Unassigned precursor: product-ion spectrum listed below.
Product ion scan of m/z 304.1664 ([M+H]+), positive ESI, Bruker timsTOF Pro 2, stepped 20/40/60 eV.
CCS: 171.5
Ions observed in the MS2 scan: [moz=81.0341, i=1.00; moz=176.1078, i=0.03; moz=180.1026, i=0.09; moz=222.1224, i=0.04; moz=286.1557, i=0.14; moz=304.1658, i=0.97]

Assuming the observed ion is [M+H]+, M is 304.1664 - 1.0073 = 303.1591 Da.
Got 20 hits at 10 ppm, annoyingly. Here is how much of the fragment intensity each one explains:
C9H21N9OS +0.5 ppm, 95%
C16H21N3O3 +2.7 ppm, 97%
C10H22N7O2P +6.1 ppm, 100%
C9H18FN9O2 +7.8 ppm, 97%
Tie-break: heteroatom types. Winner C16H21N3O3 (+2.7 ppm, RDBE 8); runner-up C10H22N7O2P needs more element kinds.
Interpretation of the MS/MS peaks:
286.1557 C16H20N3O2+, loss of water (H2O)
222.1224 C11H16N3O2+, loss of C5H6O
180.1026 C10H14NO2+, loss of C6H8N2O
81.0341 C5H5O+, loss of C11H17N3O2
Verdict: 3-[(3-cyclopropyl-1,2,4-oxadiazol-5-yl)methyl]-1-[(furan-2-yl)methyl]piperidin-3-ol, formula C16H21N3O3, SMILES OC1(Cc2nc(C3CC3)no2)CCCN(Cc2ccco2)C1.
